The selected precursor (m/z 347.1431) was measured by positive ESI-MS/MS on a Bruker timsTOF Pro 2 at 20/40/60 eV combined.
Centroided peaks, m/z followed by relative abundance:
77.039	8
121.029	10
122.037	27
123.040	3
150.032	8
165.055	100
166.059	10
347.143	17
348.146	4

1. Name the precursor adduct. [M+H]+
2. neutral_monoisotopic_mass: 346.1351
3. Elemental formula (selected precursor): C18H23N2O3S+
4. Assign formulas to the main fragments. 165.055 C9H9O3+; 122.037 C7H6O2+; 121.029 C7H5O2+
5. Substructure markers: 77.039 = phenyl
6. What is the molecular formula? C18H22N2O3S
7. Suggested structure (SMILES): COc1cccc(C(=O)N2CCC(c3nc(C)cs3)CC2)c1OC
